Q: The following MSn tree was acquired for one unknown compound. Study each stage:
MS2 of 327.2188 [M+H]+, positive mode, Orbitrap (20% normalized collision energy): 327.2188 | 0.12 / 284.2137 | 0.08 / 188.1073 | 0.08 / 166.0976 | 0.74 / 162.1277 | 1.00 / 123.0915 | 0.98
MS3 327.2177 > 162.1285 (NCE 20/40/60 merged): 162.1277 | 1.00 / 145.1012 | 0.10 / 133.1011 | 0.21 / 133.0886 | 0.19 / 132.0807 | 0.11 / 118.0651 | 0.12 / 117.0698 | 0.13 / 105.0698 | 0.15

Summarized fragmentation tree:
C19H27N4O+ -(C8H11N3O)-> C11H16N+
Question: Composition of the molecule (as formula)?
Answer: C19H26N4O
Question: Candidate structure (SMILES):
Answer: CCc1ccc2c(c1)CCN(C(=O)NCc1ccn(C(C)C)n1)C2
